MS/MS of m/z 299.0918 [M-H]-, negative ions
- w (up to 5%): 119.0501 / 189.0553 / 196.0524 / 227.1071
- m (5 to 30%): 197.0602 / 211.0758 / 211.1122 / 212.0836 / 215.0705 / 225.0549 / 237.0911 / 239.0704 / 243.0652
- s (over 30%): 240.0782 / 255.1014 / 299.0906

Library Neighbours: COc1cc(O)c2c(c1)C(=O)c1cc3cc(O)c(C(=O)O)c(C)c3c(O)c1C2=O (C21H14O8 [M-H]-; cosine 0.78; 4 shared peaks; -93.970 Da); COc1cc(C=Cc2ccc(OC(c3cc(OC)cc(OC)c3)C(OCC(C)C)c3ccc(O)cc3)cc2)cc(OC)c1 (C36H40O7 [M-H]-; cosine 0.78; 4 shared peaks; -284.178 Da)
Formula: C17H16O5
Fragments: 255.1014 C16H15O3-, 243.0652 C14H11O4-, 240.0782 C15H12O3-, 239.0704 C15H11O3-, 237.0911 C16H13O2-, 212.0836 C14H12O2-, 211.1122 C15H15O-, 211.0758 C14H11O2-
Class: Depsides and depsidones
Smiles: Cc1cc(O)c(C)c2c1Oc1c(C)c(O)cc(C)c1C(=O)O2
Instrument: Orbitrap ID-X, MSn scans merged into one pseudo-MS2
Collision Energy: NCE 20/30/40/60 merged
